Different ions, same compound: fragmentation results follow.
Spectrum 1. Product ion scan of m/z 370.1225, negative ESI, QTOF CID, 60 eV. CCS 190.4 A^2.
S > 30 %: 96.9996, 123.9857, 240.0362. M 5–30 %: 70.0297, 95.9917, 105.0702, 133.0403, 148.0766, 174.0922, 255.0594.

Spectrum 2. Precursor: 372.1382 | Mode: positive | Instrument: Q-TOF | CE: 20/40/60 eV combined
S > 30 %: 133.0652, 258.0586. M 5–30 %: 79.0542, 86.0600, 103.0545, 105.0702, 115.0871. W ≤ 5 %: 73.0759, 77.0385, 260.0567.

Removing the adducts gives 371.1298 from 370.1225 as [M-H]-; 371.1309 from 372.1382 as [M+H]+.
FORMULA	C19H21N3O3S
FRAGMENTS	from the [M+H]+ precursor, 258.0586 C14H12NO2S+, 133.0652 C9H9O+, 115.0871 C5H11N2O+, 105.0702 C8H9+, 86.0600 C4H8NO+
SMILES	CCc1ccc(C(=O)Nc2sccc2C(=O)N2CCNC(=O)CC2)cc1
